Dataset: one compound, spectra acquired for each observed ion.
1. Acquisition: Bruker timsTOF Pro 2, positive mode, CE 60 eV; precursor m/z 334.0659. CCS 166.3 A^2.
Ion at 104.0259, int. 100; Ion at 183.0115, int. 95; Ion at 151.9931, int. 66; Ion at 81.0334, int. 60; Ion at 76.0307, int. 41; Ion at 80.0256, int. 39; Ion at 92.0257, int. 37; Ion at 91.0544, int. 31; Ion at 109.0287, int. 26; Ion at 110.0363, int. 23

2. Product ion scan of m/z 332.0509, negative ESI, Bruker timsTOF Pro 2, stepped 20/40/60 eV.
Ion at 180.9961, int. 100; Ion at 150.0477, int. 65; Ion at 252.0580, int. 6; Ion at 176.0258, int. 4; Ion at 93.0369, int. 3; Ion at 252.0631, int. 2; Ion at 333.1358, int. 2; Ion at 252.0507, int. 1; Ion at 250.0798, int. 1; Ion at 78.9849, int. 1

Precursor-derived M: 333.0586 from 334.0659 as [M+H]+, 333.0582 from 332.0509 as [M-H]-.
Determine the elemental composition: C15H12FN3O3S
Top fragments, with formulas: from the [M-H]- precursor, 252.0580 C14H7FN3O-; 180.9961 C8H5O3S-; 150.0477 C7H5FN3-
Candidate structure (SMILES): CS(=O)(=O)c1ccccc1C(=O)Nc1nc2ccc(F)cc2[nH]1
Putative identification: N-(6-fluoro-1H-1,3-benzodiazol-2-yl)-2-methanesulfonylbenzamide
